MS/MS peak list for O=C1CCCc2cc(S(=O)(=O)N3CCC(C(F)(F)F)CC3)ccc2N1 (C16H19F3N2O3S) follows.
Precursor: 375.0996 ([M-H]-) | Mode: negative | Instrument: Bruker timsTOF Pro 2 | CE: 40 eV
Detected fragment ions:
* 159.069:999 "C10H9NO-"
* 375.099:871 "C16H18F3N2O3S-"
* 175.065:418
* 333.089:260 "C14H16F3N2O2S-"
* 223.031:107
* 147.032:80
* 131.037:61 "C8H5NO-"
* 181.019:51
